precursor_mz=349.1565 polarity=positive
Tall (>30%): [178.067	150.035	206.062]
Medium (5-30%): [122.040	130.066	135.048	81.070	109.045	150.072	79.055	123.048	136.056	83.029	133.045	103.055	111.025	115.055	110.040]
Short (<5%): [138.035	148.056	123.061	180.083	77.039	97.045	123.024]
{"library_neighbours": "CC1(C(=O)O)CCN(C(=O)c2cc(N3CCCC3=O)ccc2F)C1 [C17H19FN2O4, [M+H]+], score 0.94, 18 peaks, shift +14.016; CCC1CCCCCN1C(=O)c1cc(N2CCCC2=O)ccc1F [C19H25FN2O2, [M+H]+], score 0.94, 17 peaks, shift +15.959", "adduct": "[M+H]+", "formula": "C18H21FN2O4", "precursor_ion": "C18H22FN2O4+", "fragments": "206.062 C11H9FNO2+; 178.067 C10H9FNO+; 150.035 C8H5FNO+; 135.048 C8H6FN+; 122.040 C7H5FN+", "smiles": "O=C(NC1CCC(C(=O)O)CC1)c1cc(N2CCCC2=O)ccc1F", "instrument": "Bruker timsTOF Pro 2", "collision_energy": "60 eV", "ccs": "179.2"}
